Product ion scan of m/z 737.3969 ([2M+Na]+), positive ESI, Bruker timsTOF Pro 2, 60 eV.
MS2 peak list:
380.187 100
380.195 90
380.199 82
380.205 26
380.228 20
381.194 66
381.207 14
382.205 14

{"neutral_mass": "357.2052", "formula": "C20H27N3O3", "fragments": "380.195 C20H27N3NaO3+", "rdbe": "9"}
